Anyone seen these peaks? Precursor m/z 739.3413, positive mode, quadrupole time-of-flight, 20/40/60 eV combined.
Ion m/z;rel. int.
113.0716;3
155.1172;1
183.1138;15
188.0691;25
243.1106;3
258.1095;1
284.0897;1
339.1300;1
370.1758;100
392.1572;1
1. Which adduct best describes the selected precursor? [2M+H]+
2. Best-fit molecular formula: C18H22F3N3O2
3. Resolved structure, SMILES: CN1C(=O)CCC(C(=O)N2CCC(N)C2)C1c1ccc(C(F)(F)F)cc1
